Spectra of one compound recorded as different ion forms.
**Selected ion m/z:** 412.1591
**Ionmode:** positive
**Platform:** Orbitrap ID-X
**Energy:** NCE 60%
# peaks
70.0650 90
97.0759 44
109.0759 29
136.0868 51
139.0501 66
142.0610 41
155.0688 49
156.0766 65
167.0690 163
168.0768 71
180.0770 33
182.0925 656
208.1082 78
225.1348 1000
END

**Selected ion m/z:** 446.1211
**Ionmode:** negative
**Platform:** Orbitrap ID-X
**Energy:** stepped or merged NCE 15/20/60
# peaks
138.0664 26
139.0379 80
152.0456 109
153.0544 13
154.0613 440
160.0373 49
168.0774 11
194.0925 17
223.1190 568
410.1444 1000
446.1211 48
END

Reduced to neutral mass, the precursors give 411.1518 from 412.1591 as [M+H]+, 411.1517 from 446.1211 as [M+Cl]-.
Proposed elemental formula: C18H20F3N5O3. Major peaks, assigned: from the [M+H]+ precursor, 225.1348 C10H17N4O2+, 208.1082 C10H14N3O2+, 182.0925 C8H12N3O2+, 167.0690 C7H9N3O2+, 70.0650 C4H8N+. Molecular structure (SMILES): COc1cc(N2CCN(C(=O)Nc3cccc(C(F)(F)F)c3)CC2)nc(OC)n1.
